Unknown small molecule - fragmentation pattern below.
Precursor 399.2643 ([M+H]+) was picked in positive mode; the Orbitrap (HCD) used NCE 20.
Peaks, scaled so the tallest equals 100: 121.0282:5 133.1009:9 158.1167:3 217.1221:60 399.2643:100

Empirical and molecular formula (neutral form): C24H34N2O3. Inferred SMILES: O=C(c1ccc(OCC2CCCCC2)cc1)N1CC2(CCNCC2)C2COCC21.
